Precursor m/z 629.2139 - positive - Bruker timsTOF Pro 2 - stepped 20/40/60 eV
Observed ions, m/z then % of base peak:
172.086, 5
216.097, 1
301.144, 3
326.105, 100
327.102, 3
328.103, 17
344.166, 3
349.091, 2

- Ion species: [2M+Na]+
- Which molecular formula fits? C16H18ClN3O
- Key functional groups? amide; benzene ring; pyridine; aryl chloride
- Library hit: 5-chloro-6-[(4-phenylbutan-2-yl)amino]pyridine-3-carboxamide
- Suggested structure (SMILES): C(C)(CCc1ccccc1)Nc1ncc(C(N)=O)cc1Cl
